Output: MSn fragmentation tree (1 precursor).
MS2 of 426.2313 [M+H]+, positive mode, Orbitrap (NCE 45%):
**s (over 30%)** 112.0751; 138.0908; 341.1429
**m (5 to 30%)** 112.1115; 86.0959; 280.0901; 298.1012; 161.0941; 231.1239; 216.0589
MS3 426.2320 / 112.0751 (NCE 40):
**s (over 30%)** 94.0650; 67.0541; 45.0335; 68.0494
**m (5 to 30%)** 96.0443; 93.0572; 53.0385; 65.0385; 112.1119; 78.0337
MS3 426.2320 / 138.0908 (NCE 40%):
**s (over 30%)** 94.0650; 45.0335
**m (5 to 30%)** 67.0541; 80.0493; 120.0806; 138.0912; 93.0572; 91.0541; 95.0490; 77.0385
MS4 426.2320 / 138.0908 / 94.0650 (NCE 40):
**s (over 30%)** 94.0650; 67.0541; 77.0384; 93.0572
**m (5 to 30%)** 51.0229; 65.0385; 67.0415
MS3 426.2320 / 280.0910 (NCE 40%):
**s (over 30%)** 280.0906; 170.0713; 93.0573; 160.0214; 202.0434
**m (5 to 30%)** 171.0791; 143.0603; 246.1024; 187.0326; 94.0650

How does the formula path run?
C23H32N5OS+, minus C17H22N4S gives C6H10NO+
C23H32N5OS+, minus C15H20N4S gives C8H12NO+, minus C2H4O gives C6H8N+
C23H32N5OS+, minus C7H18N2O gives C16H14N3S+
1. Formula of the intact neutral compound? C23H31N5OS
2. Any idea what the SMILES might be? O=C(NCCN1CCCCC1)C1CCN(c2nccnc2Sc2ccccc2)CC1
3. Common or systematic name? 1-[3-(PHENYLSULFANYL)PYRAZIN-2-YL]-N-[2-(PIPERIDIN-1-YL)ETHYL]PIPERIDINE-4-CARBOXAMIDE
